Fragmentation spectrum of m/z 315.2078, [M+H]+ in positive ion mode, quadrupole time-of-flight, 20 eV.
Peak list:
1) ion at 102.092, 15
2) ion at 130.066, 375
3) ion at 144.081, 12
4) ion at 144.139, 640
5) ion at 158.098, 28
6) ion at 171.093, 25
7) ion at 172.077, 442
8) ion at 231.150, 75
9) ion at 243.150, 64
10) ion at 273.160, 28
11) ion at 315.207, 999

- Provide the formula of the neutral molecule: C19H26N2O2
- What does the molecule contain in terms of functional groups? amide; benzene ring; indole
- Structure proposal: CC(C)N(C(=O)CCc1ccc2[nH]ccc2c1)C1CCOCC1
